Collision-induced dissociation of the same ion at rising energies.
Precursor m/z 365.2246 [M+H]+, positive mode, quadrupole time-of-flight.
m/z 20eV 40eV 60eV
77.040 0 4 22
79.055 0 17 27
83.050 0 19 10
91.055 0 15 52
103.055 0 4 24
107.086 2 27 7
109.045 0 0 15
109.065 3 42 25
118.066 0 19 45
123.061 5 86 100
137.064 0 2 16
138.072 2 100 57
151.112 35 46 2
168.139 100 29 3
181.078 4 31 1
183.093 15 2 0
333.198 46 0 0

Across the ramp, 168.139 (C10H18NO+) is the base peak at the low end and 123.061 (C8H8F+) at the high end.
Formula	C20H29FN2O3
Smiles	COCc1cc(CNC(=O)NC2CCC3(CCOCC3)CC2)ccc1F
